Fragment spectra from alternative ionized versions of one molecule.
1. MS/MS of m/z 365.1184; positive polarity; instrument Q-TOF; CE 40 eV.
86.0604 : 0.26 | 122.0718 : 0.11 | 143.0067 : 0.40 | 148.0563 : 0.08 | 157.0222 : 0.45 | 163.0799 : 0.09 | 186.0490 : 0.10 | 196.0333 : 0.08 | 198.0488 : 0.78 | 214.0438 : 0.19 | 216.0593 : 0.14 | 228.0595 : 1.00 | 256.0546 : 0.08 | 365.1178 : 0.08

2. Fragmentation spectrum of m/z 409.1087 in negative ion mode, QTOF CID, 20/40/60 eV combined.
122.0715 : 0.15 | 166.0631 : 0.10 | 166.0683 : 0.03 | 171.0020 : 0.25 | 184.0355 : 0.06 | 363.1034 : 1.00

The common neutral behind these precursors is 364.1111 from 365.1184 as [M+H]+, 364.1105 from 409.1087 as [M+HCOO]-.
1. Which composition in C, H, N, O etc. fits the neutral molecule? C17H18ClFN4O2
2. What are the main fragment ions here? from the [M+H]+ precursor, 228.0595 C11H12ClFNO+, 198.0488 C10H10ClFN+, 157.0222 C8H7ClF+, 143.0067 C7H5ClF+, 86.0604 C4H8NO+
3. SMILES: O=C(Cn1cc(C2CC2)nn1)N1CCOC(c2ccc(F)c(Cl)c2)C1
